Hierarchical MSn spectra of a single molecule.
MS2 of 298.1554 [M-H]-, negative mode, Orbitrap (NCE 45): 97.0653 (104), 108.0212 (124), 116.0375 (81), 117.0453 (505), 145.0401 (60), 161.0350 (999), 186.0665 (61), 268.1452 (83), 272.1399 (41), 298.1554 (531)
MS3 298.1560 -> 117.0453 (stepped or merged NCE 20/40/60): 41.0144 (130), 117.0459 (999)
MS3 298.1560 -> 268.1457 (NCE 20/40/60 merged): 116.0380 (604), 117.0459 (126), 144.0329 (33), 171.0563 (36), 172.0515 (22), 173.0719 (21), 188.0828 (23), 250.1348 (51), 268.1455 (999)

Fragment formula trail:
C17H20N3O2- -(C10H15NO2)-> C7H5N2-
C17H20N3O2- -(CH2O)-> C16H18N3O-
Determine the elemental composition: C17H21N3O2. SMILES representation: O=C(c1cccc2[nH]cnc12)N1CCOCC2(CCCC2)C1.
